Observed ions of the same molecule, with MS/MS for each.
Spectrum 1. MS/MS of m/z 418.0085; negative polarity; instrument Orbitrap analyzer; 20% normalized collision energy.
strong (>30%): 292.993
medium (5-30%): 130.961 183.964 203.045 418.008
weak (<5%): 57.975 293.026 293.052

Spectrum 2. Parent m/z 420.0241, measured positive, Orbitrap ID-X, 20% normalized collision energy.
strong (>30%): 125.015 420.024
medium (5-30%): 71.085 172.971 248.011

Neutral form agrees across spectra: 419.0158 from 418.0085 as [M-H]-, 419.0168 from 420.0241 as [M+H]+.
Q: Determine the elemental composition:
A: C18H14ClN3O3S2
Q: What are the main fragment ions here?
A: from the [M+H]+ precursor, 125.015 C7H6Cl+
Q: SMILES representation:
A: O=C(Nc1nnc(SCc2ccccc2Cl)s1)C1COc2ccccc2O1
